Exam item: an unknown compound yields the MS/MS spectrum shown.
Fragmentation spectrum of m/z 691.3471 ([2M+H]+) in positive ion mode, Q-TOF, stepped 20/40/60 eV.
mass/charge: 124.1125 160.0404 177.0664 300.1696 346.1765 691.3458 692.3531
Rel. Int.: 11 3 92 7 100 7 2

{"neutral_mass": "345.1689", "precursor_ion": "C36H47N6O8+", "fragments": "346.1765 C18H24N3O4+, 300.1696 C17H22N3O2+, 177.0664 C9H9N2O2+, 160.0404 C9H6NO2+, 124.1125 C8H14N+", "formula": "C18H23N3O4", "rdbe": "9", "groups": "carboxylic acid, amide, urea, benzene ring, pyrrolidine", "smiles": "NC(=O)NCc1ccc(C(=O)N2C(C(=O)O)CC3CCCCC32)cc1"}
